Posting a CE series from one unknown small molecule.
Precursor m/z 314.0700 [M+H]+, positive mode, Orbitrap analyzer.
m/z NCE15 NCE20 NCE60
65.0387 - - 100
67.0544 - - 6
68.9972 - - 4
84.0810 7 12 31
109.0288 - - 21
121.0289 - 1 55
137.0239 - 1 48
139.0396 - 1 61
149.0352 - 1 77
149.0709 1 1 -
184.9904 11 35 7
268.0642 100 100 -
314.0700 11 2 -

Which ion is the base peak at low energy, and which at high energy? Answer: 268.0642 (C12H14NO4S+) and 65.0387 (C5H5+), respectively.
Q: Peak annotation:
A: 268.0642 C12H14NO4S+, 184.9904 C7H5O4S+, 121.0289 C7H5O2+, 109.0288 C6H5O2+, 84.0810 C5H10N+, 65.0387 C5H5+
Q: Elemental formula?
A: C13H15NO6S
Q: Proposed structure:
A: CC1CCC(C(=O)O)N1S(=O)(=O)c1ccc2c(c1)OCO2
